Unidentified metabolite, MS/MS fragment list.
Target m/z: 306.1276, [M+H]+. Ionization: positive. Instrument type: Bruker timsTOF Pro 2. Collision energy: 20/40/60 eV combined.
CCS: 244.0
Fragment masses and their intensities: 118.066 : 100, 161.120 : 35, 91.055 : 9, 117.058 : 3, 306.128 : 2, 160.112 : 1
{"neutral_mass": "305.1198", "precursor_ion": "C15H20N3O2S+", "fragments": "161.120 C11H15N+, 118.066 C8H8N+, 117.058 C8H7N+, 91.055 C7H7+", "formula": "C15H19N3O2S", "rdbe": "8", "smiles": "c12ccccc1N(S(=O)(=O)c1ccn(C)n1)CC2C(C)C"}
